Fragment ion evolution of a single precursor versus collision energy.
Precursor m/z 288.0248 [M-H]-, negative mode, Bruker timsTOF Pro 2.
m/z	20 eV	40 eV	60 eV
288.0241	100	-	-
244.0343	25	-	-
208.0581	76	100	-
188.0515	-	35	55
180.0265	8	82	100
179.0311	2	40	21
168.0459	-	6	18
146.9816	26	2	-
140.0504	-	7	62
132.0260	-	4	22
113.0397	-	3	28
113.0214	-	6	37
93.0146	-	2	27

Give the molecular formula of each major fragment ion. 244.0343 C11H9ClF2NO-, 208.0581 C11H8F2NO-, 179.0311 C10H5F2O-, 146.9816 C6H2ClF2-, 113.0214 C6H3F2-, 93.0146 C6H2F-
Molecular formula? C12H10ClF2NO3
What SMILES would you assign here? O=C(O)C1CCCN1C(=O)c1cc(F)c(F)cc1Cl
